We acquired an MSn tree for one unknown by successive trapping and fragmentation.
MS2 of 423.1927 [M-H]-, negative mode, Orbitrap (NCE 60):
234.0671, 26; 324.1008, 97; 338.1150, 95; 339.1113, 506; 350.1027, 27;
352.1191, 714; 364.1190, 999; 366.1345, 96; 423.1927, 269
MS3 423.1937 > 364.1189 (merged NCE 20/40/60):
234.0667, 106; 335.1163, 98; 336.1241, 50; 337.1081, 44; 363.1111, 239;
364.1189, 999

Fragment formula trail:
C25H23N6O- -(C3H9N)-> C22H14N5O-
1. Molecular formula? C25H24N6O
2. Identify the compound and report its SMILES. CN1CCN(c2ccc3nc(-c4ccc5nc(-c6ccc(O)cc6)[nH]c5c4)[nH]c3c2)CC1
3. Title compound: Pibenzimol
